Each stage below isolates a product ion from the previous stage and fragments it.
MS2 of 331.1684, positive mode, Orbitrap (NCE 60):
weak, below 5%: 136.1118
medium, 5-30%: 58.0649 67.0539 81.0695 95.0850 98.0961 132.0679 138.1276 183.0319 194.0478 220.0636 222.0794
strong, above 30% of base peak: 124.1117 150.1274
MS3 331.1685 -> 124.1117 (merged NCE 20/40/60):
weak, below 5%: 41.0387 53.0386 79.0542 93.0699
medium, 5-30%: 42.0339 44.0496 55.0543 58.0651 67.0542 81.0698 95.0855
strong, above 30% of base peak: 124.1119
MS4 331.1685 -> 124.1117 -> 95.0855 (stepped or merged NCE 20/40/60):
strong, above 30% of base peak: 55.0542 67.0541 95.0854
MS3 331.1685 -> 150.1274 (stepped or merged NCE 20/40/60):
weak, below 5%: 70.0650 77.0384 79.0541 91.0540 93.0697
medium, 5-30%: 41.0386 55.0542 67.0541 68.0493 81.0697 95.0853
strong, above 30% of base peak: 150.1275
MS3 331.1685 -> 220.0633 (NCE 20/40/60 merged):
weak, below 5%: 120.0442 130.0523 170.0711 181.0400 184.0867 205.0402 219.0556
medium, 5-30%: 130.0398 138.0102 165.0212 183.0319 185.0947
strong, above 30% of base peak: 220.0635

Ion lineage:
C18H24ClN4+ -(C10H10ClN3)-> C8H14N+ -(CH3N)-> C7H11+
C18H24ClN4+ -(C8H8ClN3)-> C10H16N+
C18H24ClN4+ -(C7H13N)-> C11H11ClN3+
In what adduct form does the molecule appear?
[M+H]+
Deduce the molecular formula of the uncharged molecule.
C18H23ClN4
Any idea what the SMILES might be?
Cc1nc(N2CC(N3CC4CCCC4C3)C2)c(C#N)c(C)c1Cl
